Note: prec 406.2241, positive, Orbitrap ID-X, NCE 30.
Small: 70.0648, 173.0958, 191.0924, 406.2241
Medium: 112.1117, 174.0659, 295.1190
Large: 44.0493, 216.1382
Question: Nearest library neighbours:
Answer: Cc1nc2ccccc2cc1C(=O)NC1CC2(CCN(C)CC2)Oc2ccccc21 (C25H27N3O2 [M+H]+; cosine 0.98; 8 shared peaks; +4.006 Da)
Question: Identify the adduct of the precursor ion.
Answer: [M+H]+
Question: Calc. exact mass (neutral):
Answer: 405.2165
Question: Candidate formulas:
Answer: C16H32F4N3O2P (0.0 ppm), C23H27N5O2 (+0.9 ppm), C18H30F3N5S (-1.4 ppm), C17H34F3NO4S (+1.9 ppm), C14H34Cl2FN7O (-4.4 ppm); 34 CHNOPSFCl formulas within 5 ppm
Question: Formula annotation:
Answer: C23H27N5O2
Question: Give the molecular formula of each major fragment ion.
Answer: 295.1190 C16H15N4O2+; 216.1382 C14H18NO+; 174.0659 C9H8N3O+; 112.1117 C7H14N+; 44.0493 C2H6N+
Question: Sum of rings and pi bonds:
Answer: 13
Question: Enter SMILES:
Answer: Cc1cc(C(=O)NC2CC3(CCN(C)CC3)Oc3ccccc32)c2c(C)[nH]nc2n1
